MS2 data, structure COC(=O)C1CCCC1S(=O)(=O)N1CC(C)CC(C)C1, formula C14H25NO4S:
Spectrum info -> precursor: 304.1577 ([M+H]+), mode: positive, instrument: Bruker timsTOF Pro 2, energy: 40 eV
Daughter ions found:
65.039[0.10][C5H5+] 67.055[1.00][C5H7+] 69.070[0.03][C5H9+] 70.066[0.03][C4H8N+] 83.086[0.06][C6H11+] 95.050[0.98][C6H7O+] 97.102[0.14][C7H13+] 98.097[0.42][C6H12N+] 99.081[0.02][C6H11O+] 112.113[0.38][C7H14N+] 113.120[0.24][C7H15N+] 114.128[0.51][C7H16N+] 127.076[0.19][C7H11O2+] 131.053[0.03] 140.107[0.03] 160.080[0.25][C7H14NOS+]
